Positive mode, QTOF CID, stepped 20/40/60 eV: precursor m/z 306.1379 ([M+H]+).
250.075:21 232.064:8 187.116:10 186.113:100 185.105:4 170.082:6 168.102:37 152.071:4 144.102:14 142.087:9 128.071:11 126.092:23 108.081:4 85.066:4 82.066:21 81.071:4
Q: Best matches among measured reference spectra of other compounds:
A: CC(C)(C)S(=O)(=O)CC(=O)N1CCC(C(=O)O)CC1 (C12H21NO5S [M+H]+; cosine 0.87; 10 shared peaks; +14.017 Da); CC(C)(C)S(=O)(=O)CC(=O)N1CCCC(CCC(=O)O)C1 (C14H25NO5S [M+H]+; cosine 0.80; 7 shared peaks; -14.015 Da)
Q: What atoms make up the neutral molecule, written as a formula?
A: C13H23NO5S
Q: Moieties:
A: carboxylic acid; amide; sulfone; piperidine
Q: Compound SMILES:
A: CC(C)(C)S(=O)(=O)CC(=O)N1CCC(CC(=O)O)CC1
